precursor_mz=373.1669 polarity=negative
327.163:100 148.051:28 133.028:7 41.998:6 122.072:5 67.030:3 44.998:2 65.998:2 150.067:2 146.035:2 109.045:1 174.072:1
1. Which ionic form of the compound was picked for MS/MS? [M+HCOO]-
2. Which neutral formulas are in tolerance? C11H29N4O3PS (-3.4 ppm), C18H21FN4O (-3.8 ppm), C10H22F2N6O4 (+5.0 ppm); 22 CHNOPSFCl formulas within 5 ppm
3. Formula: C18H21FN4O
4. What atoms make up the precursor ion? C19H22FN4O3-
5. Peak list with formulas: 327.163 C18H20FN4O-, 148.051 C7H6N3O-, 133.028 C6H3N3O-, 122.072 C6H8N3-, 67.030 C3H3N2-, 41.998 CNO-
6. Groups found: urea, benzene ring, pyrrolidine, pyrimidine, aryl fluoride
7. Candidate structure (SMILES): CCc1ncc(NC(=O)N2CCC(Cc3ccc(F)cc3)C2)cn1
8. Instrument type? Orbitrap ID-X
9. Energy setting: NCE 15/20/60 merged
